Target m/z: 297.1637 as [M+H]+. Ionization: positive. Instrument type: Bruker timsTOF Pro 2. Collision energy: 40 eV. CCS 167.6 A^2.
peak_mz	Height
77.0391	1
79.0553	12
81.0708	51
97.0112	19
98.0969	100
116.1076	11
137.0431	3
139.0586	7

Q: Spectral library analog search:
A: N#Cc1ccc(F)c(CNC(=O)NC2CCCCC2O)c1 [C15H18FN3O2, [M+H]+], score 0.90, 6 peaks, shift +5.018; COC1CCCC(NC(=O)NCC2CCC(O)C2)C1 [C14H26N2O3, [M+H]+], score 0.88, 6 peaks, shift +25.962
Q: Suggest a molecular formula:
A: C15H24N2O2S
Q: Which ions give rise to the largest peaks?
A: 98.0969 C6H12N+; 97.0112 C5H5S+; 81.0708 C6H9+
Q: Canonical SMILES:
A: CC(CNC(=O)NC1CCCCC1O)Cc1cccs1
